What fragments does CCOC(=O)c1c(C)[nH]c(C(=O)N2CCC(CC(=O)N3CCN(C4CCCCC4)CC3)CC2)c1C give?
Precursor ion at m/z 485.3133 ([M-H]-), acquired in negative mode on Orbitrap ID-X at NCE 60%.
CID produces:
137.0712 | 24.9 / 163.0873 | 53.0 / 209.0919 | 30.3 / 235.1080 | 100.0 / 245.1288 | 38.8 / 317.1500 | 94.6 / 413.2917 | 34.8 / 485.3144 | 30.0
